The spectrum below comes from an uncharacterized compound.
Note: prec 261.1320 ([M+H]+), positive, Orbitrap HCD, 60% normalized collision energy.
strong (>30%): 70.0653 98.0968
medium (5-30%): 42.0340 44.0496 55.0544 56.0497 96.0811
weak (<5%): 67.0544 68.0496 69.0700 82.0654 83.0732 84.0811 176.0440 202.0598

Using [M+H]+, the arithmetic 261.1320 - 1.0073 gives 260.1247 Da for M.
Of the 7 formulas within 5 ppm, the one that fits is C11H15F3N4 (-0.6 ppm, RDBE 5).
Product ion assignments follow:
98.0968 C6H12N+, loss of C5H4F3N3
96.0811 C6H10N+, loss of C5H6F3N3
70.0653 C4H8N+, loss of C7H8F3N3; pyrrolinium (proline/pyrrolidine immonium)
56.0497 C3H6N+, loss of C8H10F3N3
55.0544 C4H7+, loss of C7H9F3N4
44.0496 C2H6N+, loss of C9H10F3N3
42.0340 C2H4N+, loss of C9H12F3N3
Pretty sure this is CN1CCCC1CNc1nccc(C(F)(F)F)n1 - formula checks out as C11H15F3N4.
